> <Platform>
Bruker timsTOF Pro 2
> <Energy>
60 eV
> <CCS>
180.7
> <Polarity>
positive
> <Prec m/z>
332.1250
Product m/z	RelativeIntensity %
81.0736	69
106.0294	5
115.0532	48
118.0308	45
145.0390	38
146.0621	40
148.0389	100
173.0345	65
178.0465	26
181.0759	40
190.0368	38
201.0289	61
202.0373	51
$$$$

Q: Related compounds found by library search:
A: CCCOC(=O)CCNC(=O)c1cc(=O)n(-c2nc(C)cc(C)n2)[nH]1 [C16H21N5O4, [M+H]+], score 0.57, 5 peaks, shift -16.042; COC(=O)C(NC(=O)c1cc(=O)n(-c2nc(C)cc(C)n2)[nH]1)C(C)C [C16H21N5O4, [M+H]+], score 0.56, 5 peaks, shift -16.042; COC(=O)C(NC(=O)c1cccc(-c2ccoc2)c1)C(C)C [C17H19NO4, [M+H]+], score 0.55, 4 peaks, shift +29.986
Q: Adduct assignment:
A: [M+H]+
Q: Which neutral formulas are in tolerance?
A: C16H17N3O5 (+2.7 ppm), C16H17F4NO2 (-5.5 ppm), C11H23FNO7P (-5.7 ppm), C15H18N5O2P (-6.3 ppm), C21H17NO3 (-9.4 ppm); 56 CHNOPSFCl formulas within 10 ppm
Q: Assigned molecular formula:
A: C16H17N3O5
Q: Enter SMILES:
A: COC(=O)c1cccc(OCc2noc(C3(C(N)=O)CCC3)n2)c1
